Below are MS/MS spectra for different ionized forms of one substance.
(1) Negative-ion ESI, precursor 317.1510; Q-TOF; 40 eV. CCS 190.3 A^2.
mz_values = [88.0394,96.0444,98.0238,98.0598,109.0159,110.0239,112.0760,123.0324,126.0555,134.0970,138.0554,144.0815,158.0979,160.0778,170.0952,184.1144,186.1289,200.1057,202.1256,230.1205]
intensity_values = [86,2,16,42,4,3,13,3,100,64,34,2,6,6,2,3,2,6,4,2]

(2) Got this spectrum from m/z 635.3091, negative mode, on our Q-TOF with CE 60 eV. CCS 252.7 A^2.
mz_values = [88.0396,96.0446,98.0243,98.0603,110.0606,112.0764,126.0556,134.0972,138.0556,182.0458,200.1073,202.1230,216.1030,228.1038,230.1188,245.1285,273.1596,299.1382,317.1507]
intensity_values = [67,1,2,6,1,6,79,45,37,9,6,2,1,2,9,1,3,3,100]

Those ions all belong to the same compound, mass 318.1583 from 317.1510 as [M-H]-, 318.1582 from 635.3091 as [2M-H]-.
1. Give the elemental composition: C17H22N2O4
2. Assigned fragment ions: from the [M-H]- precursor, 138.0554 C7H8NO2-, 134.0970 C9H12N-, 126.0555 C6H8NO2-, 98.0598 C5H8NO-, 88.0394 C3H6NO2-
3. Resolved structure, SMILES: Cc1cc(C)c(N2CC(C(=O)NC(C)C(=O)O)CC2=O)c(C)c1
4. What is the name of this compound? (2S)-2-{[5-oxo-1-(2,4,6-trimethylphenyl)pyrrolidin-3-yl]formamido}propanoic acid
